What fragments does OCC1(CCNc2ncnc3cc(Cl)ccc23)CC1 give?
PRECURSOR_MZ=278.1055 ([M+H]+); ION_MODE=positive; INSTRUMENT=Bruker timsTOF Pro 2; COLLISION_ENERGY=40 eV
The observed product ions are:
ProductMz,Rel. Int.
192.0329,100
180.0330,23
165.0219,11
157.0641,10
163.0066,8
79.0553,4
81.0707,2
Ion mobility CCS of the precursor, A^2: 163.4
